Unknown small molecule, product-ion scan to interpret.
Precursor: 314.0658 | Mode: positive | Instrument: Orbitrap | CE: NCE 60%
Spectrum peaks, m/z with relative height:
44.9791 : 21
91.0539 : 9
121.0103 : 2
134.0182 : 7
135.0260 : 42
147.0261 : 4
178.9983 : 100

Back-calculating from [M+H]+, 314.0658 - 1.0073 yields a neutral mass of 313.0585 Da.
Searched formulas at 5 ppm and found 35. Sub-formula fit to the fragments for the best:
C10H12FN7S2 +1.8 ppm, 100%
C9H11N7O4S -2.6 ppm, 100%
C17H15NOS2 -3.1 ppm, 100%
Fragments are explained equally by C17H15NOS2 and C10H12FN7S2; identified formula C17H15NOS2 (-3.1 ppm, RDBE 11).
Interpretation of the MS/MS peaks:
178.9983 C9H7S2+, loss of C8H9NO
91.0539 C7H7+, loss of C10H9NOS2
Structural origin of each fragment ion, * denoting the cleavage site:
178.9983 *C(c1ccsc1)c1cccs1
91.0539 *c1ccccc1C
Answer: C17H15NOS2, Cc1ccccc1C(=O)NC(c1ccsc1)c1cccs1
